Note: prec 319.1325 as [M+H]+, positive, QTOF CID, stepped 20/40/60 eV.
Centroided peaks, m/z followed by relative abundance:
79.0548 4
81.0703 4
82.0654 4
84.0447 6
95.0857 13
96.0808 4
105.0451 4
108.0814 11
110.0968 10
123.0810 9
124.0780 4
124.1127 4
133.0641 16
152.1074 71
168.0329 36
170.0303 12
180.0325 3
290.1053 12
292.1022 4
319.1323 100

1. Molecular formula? C16H19ClN4O
2. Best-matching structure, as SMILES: O=C(Nc1n[nH]c2c(Cl)cccc12)C1CC1C1CCNCC1
3. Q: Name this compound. (1R,2S)-N-(7-chloro-1H-indazol-3-yl)-2-(piperidin-4-yl)cyclopropane-1-carboxamide
